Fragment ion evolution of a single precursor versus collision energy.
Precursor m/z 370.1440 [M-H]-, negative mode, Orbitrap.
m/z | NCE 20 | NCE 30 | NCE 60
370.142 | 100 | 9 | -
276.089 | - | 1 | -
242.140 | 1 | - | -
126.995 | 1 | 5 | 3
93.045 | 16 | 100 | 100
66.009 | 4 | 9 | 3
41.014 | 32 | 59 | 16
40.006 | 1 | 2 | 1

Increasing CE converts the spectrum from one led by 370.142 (C19H21ClN5O-) to one led by 93.045 (C5H5N2-).
FORMULA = C19H22ClN5O
SMILES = N#CNC(=NCCCCCCOc1ccc(Cl)cc1)Nc1ccncc1
